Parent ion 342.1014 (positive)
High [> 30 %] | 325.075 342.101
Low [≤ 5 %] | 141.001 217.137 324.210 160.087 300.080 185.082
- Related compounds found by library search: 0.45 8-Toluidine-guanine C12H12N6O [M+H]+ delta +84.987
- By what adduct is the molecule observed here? [M+H]+
- Mass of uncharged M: 341.0946
- Molecular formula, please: C16H15N5O2S
- Peak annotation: 325.075 C16H13N4O2S+; 141.001 C6H5O2S+
- Suggested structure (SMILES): Cc1nc(NC(N)=NS(=O)(=O)c2ccccc2)nc2ccccc12
- Which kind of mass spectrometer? Orbitrap ID-X
- CE: NCE 20
